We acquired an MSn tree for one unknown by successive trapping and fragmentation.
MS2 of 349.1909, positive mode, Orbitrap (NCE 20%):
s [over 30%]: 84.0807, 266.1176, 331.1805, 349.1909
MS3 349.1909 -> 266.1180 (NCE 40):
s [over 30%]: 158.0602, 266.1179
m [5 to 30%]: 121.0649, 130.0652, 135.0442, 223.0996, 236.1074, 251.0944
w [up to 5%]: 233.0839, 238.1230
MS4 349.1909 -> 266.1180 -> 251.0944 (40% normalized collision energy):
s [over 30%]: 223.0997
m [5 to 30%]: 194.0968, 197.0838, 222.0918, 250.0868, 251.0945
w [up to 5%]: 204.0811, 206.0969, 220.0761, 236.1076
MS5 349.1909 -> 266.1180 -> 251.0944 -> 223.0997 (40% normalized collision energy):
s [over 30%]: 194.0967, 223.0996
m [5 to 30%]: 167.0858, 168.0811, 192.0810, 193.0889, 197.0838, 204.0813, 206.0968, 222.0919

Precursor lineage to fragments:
C22H25N2O2+ -(C5H9N)-> C17H16NO2+ -(CH3)-> C16H13NO2+ -(CO)-> C15H13NO+
Precursor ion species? [M+H]+. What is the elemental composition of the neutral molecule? C22H24N2O2. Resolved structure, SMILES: COc1ccc(-c2cc(C(O)C3CCCCN3)c3ccccc3n2)cc1.
